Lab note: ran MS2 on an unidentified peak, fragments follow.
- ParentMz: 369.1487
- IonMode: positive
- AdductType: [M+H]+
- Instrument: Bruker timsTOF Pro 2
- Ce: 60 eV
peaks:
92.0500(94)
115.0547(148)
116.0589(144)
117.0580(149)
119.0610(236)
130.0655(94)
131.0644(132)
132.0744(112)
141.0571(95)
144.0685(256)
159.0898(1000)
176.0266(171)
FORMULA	C20H21ClN4O
SMILES	Cn1nc(CCNC(=O)N2CCc3cc(Cl)ccc3C2)c2ccccc21
